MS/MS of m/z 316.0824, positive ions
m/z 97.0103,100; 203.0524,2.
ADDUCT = [M+H]+
FORMULA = C17H17NOS2
FRAGMENTS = 97.0103 C5H5S+
SMILES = c1csc(CNCc2ccc(OCc3cccs3)cc2)c1
INSTRUMENT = Orbitrap ID-X
COLLISION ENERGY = 20% (normalized)
